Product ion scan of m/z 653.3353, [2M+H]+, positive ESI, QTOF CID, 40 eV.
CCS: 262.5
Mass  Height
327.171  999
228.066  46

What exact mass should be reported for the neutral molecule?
326.1630
Neutral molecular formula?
C19H22N2O3
Report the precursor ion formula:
C38H45N4O6+
Assigned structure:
Cc1ccoc1C(=O)Nc1ccc(C(=O)N2CCCCCC2)cc1
